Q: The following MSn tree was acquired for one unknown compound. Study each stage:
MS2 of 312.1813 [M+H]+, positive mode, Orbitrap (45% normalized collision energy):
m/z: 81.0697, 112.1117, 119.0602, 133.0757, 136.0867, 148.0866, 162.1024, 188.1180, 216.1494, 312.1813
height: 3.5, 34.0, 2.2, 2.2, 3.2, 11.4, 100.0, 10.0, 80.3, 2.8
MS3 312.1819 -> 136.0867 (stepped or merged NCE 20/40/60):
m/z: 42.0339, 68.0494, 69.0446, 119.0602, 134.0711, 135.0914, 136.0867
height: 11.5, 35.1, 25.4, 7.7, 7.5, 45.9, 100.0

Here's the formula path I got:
C17H22N5O+ -(C10H12N2O)-> C7H10N3+
1. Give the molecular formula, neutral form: C17H21N5O
2. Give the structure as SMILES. c1cnc(OCC2CCCN(c3ccnc(C4CC4)n3)C2)nc1
